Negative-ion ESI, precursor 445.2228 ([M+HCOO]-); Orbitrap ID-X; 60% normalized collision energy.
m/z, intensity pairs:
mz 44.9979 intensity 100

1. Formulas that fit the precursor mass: C24H32O5 (-0.9 ppm), C19H33ClN4O3 (+1.2 ppm), C25H33FOS (+2.5 ppm), C14H34Cl2N8O (+3.3 ppm); 33 CHNOPSFCl formulas within 5 ppm
2. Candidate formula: C24H32O5
3. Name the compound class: Phenylpropanoids and polyketides > Coumarins and derivatives
4. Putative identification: 7-[(2,6-dihydroxy-2,5,5,8a-tetramethyl-3,4,4a,6,7,8-hexahydro-1H-naphthalen-1-yl)methoxy]chromen-2-one
5. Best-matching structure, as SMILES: CC1(O)CCC2C(C)(C)C(O)CCC2(C)C1COc1ccc2ccc(=O)oc2c1
6. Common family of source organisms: Apiaceae
